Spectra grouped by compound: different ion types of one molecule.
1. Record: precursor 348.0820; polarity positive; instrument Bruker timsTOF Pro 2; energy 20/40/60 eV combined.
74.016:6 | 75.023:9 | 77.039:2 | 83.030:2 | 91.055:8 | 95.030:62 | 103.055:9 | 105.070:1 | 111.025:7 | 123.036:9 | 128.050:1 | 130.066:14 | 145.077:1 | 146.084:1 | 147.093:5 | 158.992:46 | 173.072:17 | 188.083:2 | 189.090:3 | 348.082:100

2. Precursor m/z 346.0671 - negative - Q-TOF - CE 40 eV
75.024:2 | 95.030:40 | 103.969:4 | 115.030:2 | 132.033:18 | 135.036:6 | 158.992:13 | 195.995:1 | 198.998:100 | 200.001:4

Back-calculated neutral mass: 347.0747 from 348.0820 as [M+H]+; 347.0744 from 346.0671 as [M-H]-.
Formula: C16H14FN3O3S
Fragments: from the [M+H]+ precursor, 158.992 C6H4FO2S+, 103.055 C8H7+, 95.030 C6H4F+, 75.023 C6H3+
Smiles: O=S(=O)(Nc1nnc(CCc2ccccc2)o1)c1ccccc1F
Name: 2-fluoro-N-[5-(2-phenylethyl)-1,3,4-oxadiazol-2-yl]benzene-1-sulfonamide
